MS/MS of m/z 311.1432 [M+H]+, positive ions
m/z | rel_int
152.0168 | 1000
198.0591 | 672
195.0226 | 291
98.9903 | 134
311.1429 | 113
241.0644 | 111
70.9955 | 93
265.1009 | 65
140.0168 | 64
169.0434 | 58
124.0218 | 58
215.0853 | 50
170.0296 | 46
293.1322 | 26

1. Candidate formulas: C15H22N2O3S (+2.6 ppm), C12H20F2N2O5 (+6.1 ppm), C14H25Cl2FN2 (-6.3 ppm); 36 CHNOPSFCl formulas within 10 ppm
2. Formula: C15H22N2O3S
3. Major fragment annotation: 265.1009 C13H17N2O2S+; 241.0644 C10H13N2O3S+; 198.0591 C9H12NO2S+; 195.0226 C8H7N2O2S+; 169.0434 C7H9N2OS+; 152.0168 C7H6NOS+; 140.0168 C6H6NOS+; 124.0218 C6H6NS+
4. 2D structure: CCOC(=O)c1nc(CCNC(=O)C(C)C2CC2)sc1C
5. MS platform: Bruker timsTOF Pro 2
6. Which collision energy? stepped 20/40/60 eV
7. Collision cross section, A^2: 174.2
